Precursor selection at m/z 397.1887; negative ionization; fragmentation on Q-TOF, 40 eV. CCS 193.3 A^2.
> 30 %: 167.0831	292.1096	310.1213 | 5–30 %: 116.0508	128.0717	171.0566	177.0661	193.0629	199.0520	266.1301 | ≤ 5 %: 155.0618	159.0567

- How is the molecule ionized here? [M-H]-
- neutral_monoisotopic_mass: 398.1954
- Ion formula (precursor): C21H25N4O4-
- Top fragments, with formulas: 310.1213 C17H16N3O3-; 292.1096 C17H14N3O2-; 199.0520 C11H7N2O2-; 167.0831 C8H11N2O2-; 116.0508 C8H6N-
- What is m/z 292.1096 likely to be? C17H14N3O2-
- Parent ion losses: C4H9NO (morpholine) to 310.1213
- Empirical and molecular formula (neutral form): C21H26N4O4
- Number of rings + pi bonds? 11
- Substructure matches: amide, benzene ring, indole, piperidine, morpholine
- Putative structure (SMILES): O=C(NCC(=O)N1CCCCC1C(=O)N1CCOCC1)c1cc2ccccc2[nH]1
